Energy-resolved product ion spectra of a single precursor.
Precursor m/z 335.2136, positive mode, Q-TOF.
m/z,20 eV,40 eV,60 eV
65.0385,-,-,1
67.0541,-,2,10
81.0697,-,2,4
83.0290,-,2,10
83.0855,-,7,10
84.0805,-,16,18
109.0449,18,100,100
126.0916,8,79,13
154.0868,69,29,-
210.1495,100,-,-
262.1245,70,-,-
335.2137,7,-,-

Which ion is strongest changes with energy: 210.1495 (C12H20NO2+) at the low end, 109.0449 (C7H6F+) at the high end.
Precursor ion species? [M+H]+. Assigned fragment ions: 262.1245 C15H17FNO2+, 210.1495 C12H20NO2+, 154.0868 C8H12NO2+, 126.0916 C7H12NO+, 109.0449 C7H6F+, 84.0805 C5H10N+. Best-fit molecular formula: C19H27FN2O2. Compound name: 1-[(tert-butylcarbamoyl)methyl]-N-[(4-fluorophenyl)methyl]cyclopentane-1-carboxamide. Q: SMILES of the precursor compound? CC(C)(C)NC(=O)CC1(C(=O)NCc2ccc(F)cc2)CCCC1.
